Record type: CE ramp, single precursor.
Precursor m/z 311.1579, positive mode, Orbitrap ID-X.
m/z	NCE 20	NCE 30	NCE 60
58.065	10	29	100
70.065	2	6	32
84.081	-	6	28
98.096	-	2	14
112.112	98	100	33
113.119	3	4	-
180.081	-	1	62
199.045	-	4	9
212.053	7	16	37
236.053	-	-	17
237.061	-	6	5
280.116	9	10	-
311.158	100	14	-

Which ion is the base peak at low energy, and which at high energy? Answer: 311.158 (C19H23N2S+) and 58.065 (C3H8N+), respectively.
Which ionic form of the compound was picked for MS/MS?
[M+H]+
Provide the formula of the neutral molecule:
C19H22N2S
Any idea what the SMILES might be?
CN1CCCC(CN2c3ccccc3Sc3ccccc32)C1
Putative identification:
Pecazine
